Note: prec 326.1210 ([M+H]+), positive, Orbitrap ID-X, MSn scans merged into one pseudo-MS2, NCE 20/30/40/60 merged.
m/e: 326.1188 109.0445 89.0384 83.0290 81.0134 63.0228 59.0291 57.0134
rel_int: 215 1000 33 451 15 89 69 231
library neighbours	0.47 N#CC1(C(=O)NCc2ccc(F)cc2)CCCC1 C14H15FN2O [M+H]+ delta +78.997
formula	C19H19NO2S
fragments	89.0384 C7H5+; 63.0228 C5H3+
smiles	O=S(=O)(c1cccc(-c2ccccc2)c1)N1C2C=CCC1CC2
